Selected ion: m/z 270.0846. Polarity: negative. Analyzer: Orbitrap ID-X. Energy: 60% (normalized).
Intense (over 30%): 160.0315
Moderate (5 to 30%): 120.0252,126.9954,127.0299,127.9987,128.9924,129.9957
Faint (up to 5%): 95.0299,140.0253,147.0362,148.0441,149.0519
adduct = [M-H]-
formula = C15H11F2N3
groups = aniline nitrogen, benzene ring, pyrimidine, aryl fluoride
smiles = c1(F)ccc(CNc2ncnc3ccc(F)cc23)cc1
name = Spautin-1
